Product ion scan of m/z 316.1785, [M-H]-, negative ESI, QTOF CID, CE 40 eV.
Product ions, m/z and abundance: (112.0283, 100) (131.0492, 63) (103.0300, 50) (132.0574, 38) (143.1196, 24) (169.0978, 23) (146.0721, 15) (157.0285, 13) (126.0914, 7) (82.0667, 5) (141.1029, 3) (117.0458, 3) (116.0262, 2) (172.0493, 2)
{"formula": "C16H23N5O2", "smiles": "c1cc(C#N)cnc1N(C)CC(=O)NC(CC(C)C)C(=O)NC", "name": "2-{2-[(5-cyanopyridin-2-yl)(methyl)amino]acetamido}-N,4-dimethylpentanamide"}
